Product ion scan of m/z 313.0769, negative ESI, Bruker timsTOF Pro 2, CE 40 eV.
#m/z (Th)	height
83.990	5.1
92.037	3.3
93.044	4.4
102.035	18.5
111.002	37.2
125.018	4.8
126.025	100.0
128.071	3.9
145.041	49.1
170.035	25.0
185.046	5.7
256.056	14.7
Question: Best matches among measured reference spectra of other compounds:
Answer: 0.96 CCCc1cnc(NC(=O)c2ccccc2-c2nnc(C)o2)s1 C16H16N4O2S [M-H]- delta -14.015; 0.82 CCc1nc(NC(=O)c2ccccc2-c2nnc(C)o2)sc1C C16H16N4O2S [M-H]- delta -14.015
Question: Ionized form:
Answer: [M-H]-
Question: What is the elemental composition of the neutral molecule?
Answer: C15H14N4O2S
Question: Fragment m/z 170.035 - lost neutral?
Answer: C6H9NOS
Question: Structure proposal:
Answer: CCc1cnc(NC(=O)c2ccccc2-c2nnc(C)o2)s1
Question: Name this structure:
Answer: N-(5-ethyl-1,3-thiazol-2-yl)-2-(5-methyl-1,3,4-oxadiazol-2-yl)benzamide
